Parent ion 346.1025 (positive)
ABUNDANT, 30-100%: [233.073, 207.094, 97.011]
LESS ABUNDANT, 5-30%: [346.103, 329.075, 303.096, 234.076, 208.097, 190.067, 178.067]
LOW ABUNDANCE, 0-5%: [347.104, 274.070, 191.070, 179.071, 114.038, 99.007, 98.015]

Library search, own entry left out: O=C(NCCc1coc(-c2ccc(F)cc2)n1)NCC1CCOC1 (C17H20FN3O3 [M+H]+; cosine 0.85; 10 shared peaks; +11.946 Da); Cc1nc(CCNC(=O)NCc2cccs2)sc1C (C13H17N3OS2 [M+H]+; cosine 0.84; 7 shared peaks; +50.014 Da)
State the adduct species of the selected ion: [M+H]+
Write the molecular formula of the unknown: C17H16FN3O2S
For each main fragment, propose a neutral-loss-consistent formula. 329.075 C17H14FN2O2S+; 233.073 C12H10FN2O2+; 207.094 C11H12FN2O+; 190.067 C11H9FNO+; 178.067 C10H9FNO+
What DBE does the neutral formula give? 11
Which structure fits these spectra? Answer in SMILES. O=C(NCCc1coc(-c2ccc(F)cc2)n1)NCc1cccs1
Instrument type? Bruker timsTOF Pro 2
Collision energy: 20 eV
CCS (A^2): 177.7
